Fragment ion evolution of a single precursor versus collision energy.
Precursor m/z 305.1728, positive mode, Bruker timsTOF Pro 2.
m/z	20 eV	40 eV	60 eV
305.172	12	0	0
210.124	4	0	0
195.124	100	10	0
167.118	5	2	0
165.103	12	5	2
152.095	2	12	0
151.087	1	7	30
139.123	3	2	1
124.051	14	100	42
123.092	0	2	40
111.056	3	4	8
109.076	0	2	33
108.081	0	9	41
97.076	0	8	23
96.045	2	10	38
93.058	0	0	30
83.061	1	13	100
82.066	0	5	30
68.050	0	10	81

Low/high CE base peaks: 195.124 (C9H15N4O+) / 83.061 (C4H7N2+).
Adduct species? [M+H]+
Q: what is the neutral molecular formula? C14H20N6O2
2D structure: Cc1c(C(=O)NC(c2nc(C3CC3)no2)C(C)C)nnn1C
